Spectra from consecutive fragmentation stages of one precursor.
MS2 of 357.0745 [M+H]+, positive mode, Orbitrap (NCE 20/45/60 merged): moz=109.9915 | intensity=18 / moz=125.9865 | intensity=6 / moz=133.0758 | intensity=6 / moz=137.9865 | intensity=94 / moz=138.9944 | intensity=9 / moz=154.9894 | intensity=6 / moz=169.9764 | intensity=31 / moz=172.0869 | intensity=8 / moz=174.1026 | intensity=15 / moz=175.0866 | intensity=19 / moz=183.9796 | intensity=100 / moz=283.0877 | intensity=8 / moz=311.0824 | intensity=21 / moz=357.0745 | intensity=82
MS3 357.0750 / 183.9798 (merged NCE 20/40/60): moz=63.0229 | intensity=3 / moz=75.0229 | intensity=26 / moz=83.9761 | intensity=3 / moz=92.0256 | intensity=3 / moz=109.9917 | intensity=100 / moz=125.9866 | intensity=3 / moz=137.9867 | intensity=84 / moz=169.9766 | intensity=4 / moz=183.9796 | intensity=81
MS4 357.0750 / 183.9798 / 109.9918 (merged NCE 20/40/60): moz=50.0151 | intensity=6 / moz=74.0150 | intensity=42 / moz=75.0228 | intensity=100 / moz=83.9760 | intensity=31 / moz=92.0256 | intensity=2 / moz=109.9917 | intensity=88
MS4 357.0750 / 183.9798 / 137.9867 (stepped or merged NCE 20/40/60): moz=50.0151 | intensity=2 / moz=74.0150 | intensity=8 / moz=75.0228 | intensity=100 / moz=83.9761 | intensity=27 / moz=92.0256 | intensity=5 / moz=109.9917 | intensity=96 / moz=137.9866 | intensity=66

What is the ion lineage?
C17H14ClN4O3+, minus C10H11N3 gives C7H3ClNO3+, minus CNO3 gives C6H3Cl+
C17H14ClN4O3+, minus C10H11N3 gives C7H3ClNO3+, minus NO2 gives C7H3ClO+
Formula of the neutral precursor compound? C17H13ClN4O3
Structure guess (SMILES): Cc1cc(NC(=O)c2cc([N+](=O)[O-])ccc2Cl)n(-c2ccccc2)n1
